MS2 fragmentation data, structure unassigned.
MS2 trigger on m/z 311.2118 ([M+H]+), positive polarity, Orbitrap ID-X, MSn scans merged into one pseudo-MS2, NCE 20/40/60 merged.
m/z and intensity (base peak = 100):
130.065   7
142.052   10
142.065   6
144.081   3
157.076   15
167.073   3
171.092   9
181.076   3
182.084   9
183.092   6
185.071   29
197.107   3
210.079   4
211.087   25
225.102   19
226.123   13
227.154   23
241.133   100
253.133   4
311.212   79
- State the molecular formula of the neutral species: C20H26N2O
- Candidate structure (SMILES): c1cccc2c(NCCCCC)c3c(nc12)CC(C)(C)CC3=O
- Name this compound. 3,3-dimethyl-9-(pentylamino)-3,4-dihydro-1(2H)-acridinone
